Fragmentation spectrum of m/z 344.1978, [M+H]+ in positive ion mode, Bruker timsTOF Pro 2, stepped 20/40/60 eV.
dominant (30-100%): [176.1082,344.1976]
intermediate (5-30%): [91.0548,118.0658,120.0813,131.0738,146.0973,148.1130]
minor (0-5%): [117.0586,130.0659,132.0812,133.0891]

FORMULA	C19H25N3O3
GROUPS	amide; aniline nitrogen; benzene ring; morpholine
SMILES	Cc1noc(C)c1CC(=O)N(C)Cc1ccccc1N1CCOCC1
